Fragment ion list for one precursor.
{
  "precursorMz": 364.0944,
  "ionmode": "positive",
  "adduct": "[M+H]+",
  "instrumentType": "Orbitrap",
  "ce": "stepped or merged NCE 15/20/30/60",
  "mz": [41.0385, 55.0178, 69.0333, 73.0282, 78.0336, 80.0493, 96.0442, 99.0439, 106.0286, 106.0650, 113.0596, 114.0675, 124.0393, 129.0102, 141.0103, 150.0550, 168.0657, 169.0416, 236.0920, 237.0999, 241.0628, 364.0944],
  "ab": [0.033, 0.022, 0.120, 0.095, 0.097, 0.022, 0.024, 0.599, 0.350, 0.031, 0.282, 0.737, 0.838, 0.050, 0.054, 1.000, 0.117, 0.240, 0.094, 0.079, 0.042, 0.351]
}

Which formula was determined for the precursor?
C18H19ClNO5+
Label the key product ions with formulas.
169.0416 C9H10ClO+; 150.0550 C8H8NO2+; 124.0393 C6H6NO2+; 114.0675 C6H10O2+; 113.0596 C6H9O2+; 106.0286 C6H4NO+; 99.0439 C5H7O2+; 69.0333 C4H5O+
Formula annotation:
C18H18ClNO5
What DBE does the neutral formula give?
10
Molecular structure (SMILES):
CC(C)(Oc1ccc(Cl)cc1)C(=O)OCCOC(=O)c1cccnc1
What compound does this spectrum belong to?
Etofibrate
